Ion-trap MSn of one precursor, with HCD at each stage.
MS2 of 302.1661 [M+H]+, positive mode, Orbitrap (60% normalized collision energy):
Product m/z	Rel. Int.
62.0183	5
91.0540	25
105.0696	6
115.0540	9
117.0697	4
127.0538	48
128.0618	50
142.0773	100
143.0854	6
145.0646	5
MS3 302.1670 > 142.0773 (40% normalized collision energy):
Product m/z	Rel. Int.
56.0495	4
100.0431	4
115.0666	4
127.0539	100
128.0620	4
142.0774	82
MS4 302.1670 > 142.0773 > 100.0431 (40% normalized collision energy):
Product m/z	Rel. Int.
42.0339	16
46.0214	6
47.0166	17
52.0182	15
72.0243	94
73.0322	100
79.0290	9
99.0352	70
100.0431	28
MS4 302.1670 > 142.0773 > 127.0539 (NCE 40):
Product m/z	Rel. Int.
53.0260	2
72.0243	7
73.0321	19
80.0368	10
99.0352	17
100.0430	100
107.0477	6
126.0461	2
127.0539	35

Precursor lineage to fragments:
C17H21FN3O+ -(C11H12O)-> C6H9FN3+ -(C2H4N)-> C4H5FN2+
C17H21FN3O+ -(C11H12O)-> C6H9FN3+ -(CH3)-> C5H6FN3+
Question: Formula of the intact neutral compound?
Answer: C17H20FN3O
Question: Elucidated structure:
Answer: CCc1ncnc(NCC2(c3ccccc3)CC(O)C2)c1F
